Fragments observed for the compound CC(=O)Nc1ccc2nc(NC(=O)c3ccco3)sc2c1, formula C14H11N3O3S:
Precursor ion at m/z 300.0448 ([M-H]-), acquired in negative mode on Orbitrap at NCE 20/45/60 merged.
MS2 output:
300.045 = 100 C14H10N3O3S-; 273.033 = 15; 257.026 = 4; 232.018 = 7 C10H6N3O2S-; 231.023 = 4; 206.039 = 10 C9H8N3OS-; 205.031 = 5; 190.008 = 6 C8H4N3OS-
179.028 = 7 C8H7N2OS-; 164.005 = 3; 162.013 = 8 C7H4N3S-; 67.019 = 8 C4H3O-; 57.975 = 10
